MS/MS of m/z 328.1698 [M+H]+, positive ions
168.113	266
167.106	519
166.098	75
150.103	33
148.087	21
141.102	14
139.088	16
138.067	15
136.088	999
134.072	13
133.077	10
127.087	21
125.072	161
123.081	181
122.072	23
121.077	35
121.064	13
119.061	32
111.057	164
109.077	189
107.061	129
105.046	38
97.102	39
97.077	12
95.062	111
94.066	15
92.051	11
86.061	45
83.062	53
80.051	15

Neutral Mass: 327.1617
Formula: C15H25N3O3S
Fragments: 168.113 C8H14N3O+; 136.088 C7H10N3+; 125.072 C6H9N2O+; 111.057 C5H7N2O+; 109.077 C6H9N2+
Smiles: Cn1cc(C2CN(S(=O)(=O)CC3CCCCC3)CCO2)cn1
Name: 4-cyclohexylmethanesulfonyl-2-(1-methyl-1H-pyrazol-4-yl)morpholine
Instrument: Bruker timsTOF Pro 2
Collision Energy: 40 eV
Ccs: 181.9
